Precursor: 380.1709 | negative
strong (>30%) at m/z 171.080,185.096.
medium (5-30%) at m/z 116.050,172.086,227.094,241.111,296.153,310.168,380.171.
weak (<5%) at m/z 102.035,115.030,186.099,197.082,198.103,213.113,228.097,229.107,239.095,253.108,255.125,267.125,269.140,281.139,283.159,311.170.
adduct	[M-H]-
neutral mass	381.1776
candidate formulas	C18H22F3N5O (+1.4 ppm), C16H28FNO8 (-4.5 ppm), C9H26ClF2N9O3 (-8.8 ppm); 60 CHNOPSFCl formulas within 10 ppm
formula	C18H22F3N5O
precursor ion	C18H21F3N5O-
smiles	CCc1nc(-c2ccc(C(=O)N3CCCN(CC(F)(F)F)CC3)cc2)n[nH]1
name	1-[4-(5-ethyl-1H-1,2,4-triazol-3-yl)benzoyl]-4-(2,2,2-trifluoroethyl)-1,4-diazepane
instrument	Bruker timsTOF Pro 2
collision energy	60 eV
ccs	199.0
